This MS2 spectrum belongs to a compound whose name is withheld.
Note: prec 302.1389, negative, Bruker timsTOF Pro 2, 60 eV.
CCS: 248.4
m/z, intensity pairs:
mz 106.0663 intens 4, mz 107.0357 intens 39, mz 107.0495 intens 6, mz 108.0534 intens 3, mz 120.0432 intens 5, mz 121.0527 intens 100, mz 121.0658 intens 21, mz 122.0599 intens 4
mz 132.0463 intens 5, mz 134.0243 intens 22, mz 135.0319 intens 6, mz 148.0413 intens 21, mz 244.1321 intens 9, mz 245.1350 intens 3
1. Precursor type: [M-H]-
2. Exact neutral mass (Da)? 303.1471
3. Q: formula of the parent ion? C17H20NO4-
4. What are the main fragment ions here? 148.0413 C8H6NO2-, 134.0243 C7H4NO2-, 121.0658 C8H9O-
5. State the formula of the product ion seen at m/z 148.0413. C8H6NO2-
6. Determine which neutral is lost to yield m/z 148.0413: C9H14O2
7. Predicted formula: C17H21NO4
8. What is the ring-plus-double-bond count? 8
9. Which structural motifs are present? carboxylic acid; amide; benzene ring
10. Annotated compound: 2-{4-[2-(cyclohex-1-en-1-yl)acetamido]-3-methylphenoxy}acetic acid
11. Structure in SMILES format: N(C(=O)CC1=CCCCC1)c1ccc(OCC(=O)O)cc1C
